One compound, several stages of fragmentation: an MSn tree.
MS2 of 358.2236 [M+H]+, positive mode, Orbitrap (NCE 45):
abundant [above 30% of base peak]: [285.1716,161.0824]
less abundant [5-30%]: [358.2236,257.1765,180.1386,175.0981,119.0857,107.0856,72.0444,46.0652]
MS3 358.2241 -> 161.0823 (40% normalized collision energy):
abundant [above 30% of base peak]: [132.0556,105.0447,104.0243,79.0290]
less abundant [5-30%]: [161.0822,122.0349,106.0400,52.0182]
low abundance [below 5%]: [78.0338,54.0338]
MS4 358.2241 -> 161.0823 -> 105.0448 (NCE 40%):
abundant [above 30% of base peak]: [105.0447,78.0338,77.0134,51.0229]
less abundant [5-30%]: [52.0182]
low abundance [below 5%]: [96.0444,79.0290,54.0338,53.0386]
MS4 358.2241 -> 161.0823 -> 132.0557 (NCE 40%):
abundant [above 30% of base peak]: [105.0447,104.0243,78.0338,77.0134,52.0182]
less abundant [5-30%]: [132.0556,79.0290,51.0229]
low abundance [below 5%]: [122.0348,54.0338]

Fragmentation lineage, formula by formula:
C19H28N5O2+ -(C11H19NO2)-> C8H9N4+ -(C2H4N2)-> C6H5N2+
C19H28N5O2+ -(C11H19NO2)-> C8H9N4+ -(CH3N)-> C7H6N3+
Write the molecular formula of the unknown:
C19H27N5O2
2D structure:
CCc1nc(C#N)cc(N2CCC(C3CCC(C(=O)N(C)C)O3)CC2)n1
